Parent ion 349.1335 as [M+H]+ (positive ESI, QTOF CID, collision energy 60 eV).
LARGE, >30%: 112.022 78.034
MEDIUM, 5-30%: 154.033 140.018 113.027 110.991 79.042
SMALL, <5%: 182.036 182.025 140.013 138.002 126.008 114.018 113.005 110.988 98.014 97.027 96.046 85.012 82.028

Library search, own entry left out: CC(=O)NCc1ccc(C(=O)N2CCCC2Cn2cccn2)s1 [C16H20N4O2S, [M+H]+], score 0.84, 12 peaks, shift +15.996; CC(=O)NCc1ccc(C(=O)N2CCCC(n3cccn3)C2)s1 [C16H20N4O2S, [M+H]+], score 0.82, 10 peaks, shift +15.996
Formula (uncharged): C16H20N4O3S
Parent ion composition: C16H21N4O3S+
Give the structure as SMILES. CCc1nc(C2CCCN2C(=O)c2ccc(CNC(C)=O)s2)no1
